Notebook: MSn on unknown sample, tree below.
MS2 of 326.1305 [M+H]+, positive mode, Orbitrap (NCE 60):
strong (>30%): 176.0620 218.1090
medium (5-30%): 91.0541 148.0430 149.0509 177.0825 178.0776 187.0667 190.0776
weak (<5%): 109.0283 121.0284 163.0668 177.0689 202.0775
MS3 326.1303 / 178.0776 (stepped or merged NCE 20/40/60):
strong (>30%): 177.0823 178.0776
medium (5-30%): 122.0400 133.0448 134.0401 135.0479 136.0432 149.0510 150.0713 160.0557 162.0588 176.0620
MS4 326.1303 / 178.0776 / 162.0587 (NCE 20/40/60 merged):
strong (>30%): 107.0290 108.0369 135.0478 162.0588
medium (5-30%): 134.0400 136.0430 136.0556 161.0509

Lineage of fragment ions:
C18H17FN3O2+, minus C9H8O2 gives C9H9FN3+, minus H2N gives C9H7FN2+
{"formula": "C18H16FN3O2", "smiles": "CN(CC1COc2ccccc2O1)c1ncnc2ccc(F)cc12"}
